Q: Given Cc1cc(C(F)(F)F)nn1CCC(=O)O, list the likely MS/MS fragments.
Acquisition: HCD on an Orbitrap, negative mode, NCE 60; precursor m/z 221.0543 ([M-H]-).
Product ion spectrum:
**+ (up to 5%)** 65.0028
**++ (5 to 30%)** 129.0264
**+++ (over 30%)** 81.0141,149.0325,101.0203
